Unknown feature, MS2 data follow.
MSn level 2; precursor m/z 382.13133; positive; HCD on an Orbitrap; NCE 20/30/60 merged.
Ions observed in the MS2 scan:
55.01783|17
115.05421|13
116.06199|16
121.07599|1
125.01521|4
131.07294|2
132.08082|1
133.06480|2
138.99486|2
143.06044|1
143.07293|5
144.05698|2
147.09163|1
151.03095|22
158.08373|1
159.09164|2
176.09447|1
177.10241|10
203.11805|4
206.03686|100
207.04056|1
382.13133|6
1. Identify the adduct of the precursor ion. [M+H]+
2. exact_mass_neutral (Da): 381.1244
3. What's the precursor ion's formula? C21H21ClN3O2+
4. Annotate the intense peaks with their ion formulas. 206.03686 C11H9ClNO+; 116.06199 C9H8+; 55.01783 C3H3O+
5. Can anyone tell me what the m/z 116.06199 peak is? C9H8+
6. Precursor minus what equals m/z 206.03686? C10H12N2O
7. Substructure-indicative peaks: 125.01521 = chlorobenzyl
8. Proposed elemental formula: C21H20ClN3O2
9. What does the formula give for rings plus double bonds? 13
10. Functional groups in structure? lactam; aniline nitrogen; benzene ring; aryl chloride
11. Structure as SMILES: CC(Nc1ccc2c(c1)CCCC(=O)N2)c1ncc(-c2ccc(Cl)cc2)o1
